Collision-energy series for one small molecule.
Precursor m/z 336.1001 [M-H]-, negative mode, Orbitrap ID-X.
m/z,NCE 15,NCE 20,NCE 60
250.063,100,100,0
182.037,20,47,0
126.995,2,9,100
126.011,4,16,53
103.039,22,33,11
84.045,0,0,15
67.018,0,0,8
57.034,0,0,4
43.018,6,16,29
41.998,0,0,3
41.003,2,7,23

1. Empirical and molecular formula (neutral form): C17H20ClNO4
2. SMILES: CC(C)(Oc1ccc(Cl)cc1)C(=O)NCCC(O)c1ccco1
